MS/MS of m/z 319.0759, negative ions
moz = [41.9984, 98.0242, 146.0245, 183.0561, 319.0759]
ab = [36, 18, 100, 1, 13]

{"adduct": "[M-H]-", "formula": "C15H16N2O4S", "groups": "carboxylic acid, imide, secondary amine, thioether, benzene ring", "smiles": "CC1(C)SC(CN2C(=O)c3ccccc3C2=O)NC1C(=O)O", "instrument": "Orbitrap ID-X, MSn scans merged into one pseudo-MS2", "collision_energy": "merged NCE 15/20/30/40/60"}
